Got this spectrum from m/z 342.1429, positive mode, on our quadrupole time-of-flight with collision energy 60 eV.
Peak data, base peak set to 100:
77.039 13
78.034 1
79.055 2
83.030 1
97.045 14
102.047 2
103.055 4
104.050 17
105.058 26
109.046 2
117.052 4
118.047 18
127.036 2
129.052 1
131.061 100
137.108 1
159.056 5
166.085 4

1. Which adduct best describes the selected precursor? [M+H]+
2. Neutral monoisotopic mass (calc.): 341.1351
3. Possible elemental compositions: C16H18F3N3O2 (+1.5 ppm), C14H23F3NO3P (-3.3 ppm), C13H22F3N3O2S (-8.4 ppm); 57 CHNOPSFCl formulas within 10 ppm
4. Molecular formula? C16H18F3N3O2
5. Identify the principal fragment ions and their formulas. 166.085 C7H11F3N+; 159.056 C9H7N2O+; 131.061 C8H7N2+
6. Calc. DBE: 8
7. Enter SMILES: O=C(Cc1ccc2[nH]ncc2c1)N1CCC(CO)(C(F)(F)F)CC1
8. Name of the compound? 1-[4-(hydroxymethyl)-4-(trifluoromethyl)piperidin-1-yl]-2-(1H-indazol-5-yl)ethan-1-one
